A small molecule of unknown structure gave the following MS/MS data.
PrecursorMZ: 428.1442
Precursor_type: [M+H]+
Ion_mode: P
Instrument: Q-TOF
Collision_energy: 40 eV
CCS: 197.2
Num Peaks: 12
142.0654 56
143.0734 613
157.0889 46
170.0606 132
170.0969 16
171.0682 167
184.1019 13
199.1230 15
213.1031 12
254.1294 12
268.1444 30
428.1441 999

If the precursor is [M+H]+, then M = 428.1442 - 1.0073 = 427.1369 Da.
Formula: C22H22FN3O3S, +0.8 ppm, RDBE 13 (one of 197 candidates at 10 ppm).
Given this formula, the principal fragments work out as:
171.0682 C11H9NO+, loss of C11H14FN2O2S
170.0606 C11H8NO+, loss of C11H15FN2O2S
143.0734 C10H9N+, loss of C12H14FN2O3S
142.0654 C10H8N+, loss of C12H15FN2O3S
Fragment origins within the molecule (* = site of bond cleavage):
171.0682 *C(=O)c1cc(C)nc2ccccc12
170.0606 *C(=O)c1cc(C)nc2ccccc12
143.0734 *c1cc(C)nc2ccccc12
142.0654 *c1cc(C)nc2ccccc12
Hence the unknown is Cc1cc(C(=O)N2CCCN(S(=O)(=O)c3ccc(F)cc3)CC2)c2ccccc2n1, corresponding to C22H22FN3O3S.
